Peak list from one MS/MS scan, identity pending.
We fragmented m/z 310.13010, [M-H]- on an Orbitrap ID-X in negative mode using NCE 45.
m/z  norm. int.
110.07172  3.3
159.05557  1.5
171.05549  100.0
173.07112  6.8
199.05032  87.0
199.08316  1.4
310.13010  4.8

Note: [M-H]- assumed; M = 310.13010 + 1.0073 = 311.1374 Da.
14 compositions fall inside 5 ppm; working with C16H17N5O2 (-2.7 ppm; RDBE 11).
How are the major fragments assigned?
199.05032 C11H7N2O2-, loss of C5H9N3
110.07172 C5H8N3-, loss of C11H8N2O2
Substructures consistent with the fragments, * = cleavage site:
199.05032 *C(=O)CCc1nc(=O)c2ccccc2[nH]1
110.07172 *Nc1c(C)n[nH]c1C
All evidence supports C16H17N5O2 with the connectivity c1(C)[nH]nc(C)c1NC(=O)CCc1nc(=O)c2ccccc2[nH]1.
